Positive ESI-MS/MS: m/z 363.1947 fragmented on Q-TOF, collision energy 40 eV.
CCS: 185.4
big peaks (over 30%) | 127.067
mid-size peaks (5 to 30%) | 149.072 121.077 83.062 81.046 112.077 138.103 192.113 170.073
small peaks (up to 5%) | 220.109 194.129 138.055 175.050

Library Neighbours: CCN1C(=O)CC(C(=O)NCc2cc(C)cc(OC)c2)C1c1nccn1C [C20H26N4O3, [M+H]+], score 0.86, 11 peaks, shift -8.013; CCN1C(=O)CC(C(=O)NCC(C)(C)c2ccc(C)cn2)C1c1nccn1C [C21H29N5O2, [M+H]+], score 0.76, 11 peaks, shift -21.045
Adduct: [M+H]+
Candidate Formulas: C17H23FN6O2 (+2.1 ppm), C12H24ClFN10 (+4.5 ppm), C19H32ClFOS (+7.7 ppm), C12H21F3N10 (-7.9 ppm), C14H24F6N4 (-8.5 ppm); 54 CHNOPSFCl formulas within 10 ppm
Formula: C17H23FN6O2
Smiles: CCN1C(=O)CC(C(=O)NCc2cnn(CCF)c2)C1c1nccn1C
